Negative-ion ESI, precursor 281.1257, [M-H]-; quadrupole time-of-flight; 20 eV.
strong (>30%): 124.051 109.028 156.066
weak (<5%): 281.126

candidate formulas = C12H18N4O4 (+0.6 ppm), C7H19ClN8O2 (+3.6 ppm), C11H22O8 (+5.3 ppm), C11H23ClN2O4 (-5.9 ppm); 19 CHNOPSFCl formulas within 10 ppm
formula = C12H18N4O4
precursor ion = C12H17N4O4-
rdbe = 6
smiles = COc1cncnc1NC(=O)NCC1(O)CCOCC1
